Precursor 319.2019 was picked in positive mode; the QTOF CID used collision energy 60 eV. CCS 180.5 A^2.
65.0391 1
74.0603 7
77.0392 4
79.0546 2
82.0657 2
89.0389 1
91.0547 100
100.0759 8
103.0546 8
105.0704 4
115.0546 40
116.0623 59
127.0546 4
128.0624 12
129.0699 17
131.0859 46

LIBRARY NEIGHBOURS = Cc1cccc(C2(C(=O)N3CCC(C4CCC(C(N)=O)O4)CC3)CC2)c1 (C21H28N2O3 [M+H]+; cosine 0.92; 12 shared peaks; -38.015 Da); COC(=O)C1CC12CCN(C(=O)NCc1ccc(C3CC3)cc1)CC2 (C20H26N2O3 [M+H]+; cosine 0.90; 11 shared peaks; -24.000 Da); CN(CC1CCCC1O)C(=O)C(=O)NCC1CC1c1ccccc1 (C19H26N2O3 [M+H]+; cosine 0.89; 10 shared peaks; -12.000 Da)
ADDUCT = [M+H]+
CANDIDATE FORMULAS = C18H26N2O3 (+0.9 ppm), C15H27FN2O4 (-2.7 ppm), C13H26F4N2O2 (+5.0 ppm), C18H26F4 (-7.7 ppm); 17 CHNOPSFCl formulas within 10 ppm
FORMULA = C18H26N2O3
FRAGMENTS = 131.0859 C10H11+; 129.0699 C10H9+; 128.0624 C10H8+; 116.0623 C9H8+; 115.0546 C9H7+; 103.0546 C8H7+; 100.0759 C5H10NO+; 91.0547 C7H7+
SMILES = c1(CNC(=O)N2CCOC(COCC)C2)ccc(C2CC2)cc1
